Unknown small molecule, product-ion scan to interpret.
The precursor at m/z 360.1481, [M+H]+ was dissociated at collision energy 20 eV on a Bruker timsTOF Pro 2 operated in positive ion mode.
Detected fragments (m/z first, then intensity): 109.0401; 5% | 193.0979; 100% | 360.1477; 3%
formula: C19H22ClN3O2
groups: amide; benzene ring; pyrazole; aryl chloride
smiles: Cc1c(C(=O)NC2CC2c2cccc(Cl)c2)cnn1C1CCOCC1
